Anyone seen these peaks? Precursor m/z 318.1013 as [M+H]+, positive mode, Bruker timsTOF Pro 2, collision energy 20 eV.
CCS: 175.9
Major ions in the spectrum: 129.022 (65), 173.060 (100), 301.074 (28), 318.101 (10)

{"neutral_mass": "317.0931", "precursor_ion": "C16H17ClN3O2+", "fragments": "301.074 C16H14ClN2O2+; 173.060 C11H9O2+; 129.022 C5H6ClN2+", "neutral_losses": "H3N (ammonia) to 301.074", "formula": "C16H16ClN3O2", "rdbe": "10", "groups": "amide; benzene ring; furan; pyrazole; aryl chloride", "name": "N-[(4-chloro-1-methyl-1H-pyrazol-3-yl)methyl]-5-ethyl-1-benzofuran-3-carboxamide", "smiles": "CCc1ccc2occ(C(=O)NCc3nn(C)cc3Cl)c2c1"}
